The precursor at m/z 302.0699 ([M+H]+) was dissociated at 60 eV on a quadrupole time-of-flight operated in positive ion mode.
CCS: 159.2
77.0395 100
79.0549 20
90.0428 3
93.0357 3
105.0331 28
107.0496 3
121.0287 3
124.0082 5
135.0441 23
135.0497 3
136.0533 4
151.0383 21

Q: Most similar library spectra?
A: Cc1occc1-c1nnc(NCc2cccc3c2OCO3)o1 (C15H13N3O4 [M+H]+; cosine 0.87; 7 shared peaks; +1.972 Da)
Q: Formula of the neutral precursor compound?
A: C12H15NO6S
Q: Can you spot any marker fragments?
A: 77.0395 = phenyl
Q: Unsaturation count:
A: 6
Q: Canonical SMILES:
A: c12cc(S(=O)(=O)N(C)C(C)C(=O)O)c(C)cc1OCO2
